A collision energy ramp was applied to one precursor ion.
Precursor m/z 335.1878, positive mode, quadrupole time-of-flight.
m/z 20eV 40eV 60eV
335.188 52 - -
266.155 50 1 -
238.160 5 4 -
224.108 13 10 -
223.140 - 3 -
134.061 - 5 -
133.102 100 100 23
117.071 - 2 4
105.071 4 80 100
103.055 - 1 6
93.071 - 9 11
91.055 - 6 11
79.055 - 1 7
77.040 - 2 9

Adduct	[M+H]+
Formula	C20H22N4O
Smiles	Cc1ccc(C(C)(C)C(=O)Nc2cccc(Cn3cncn3)c2)cc1
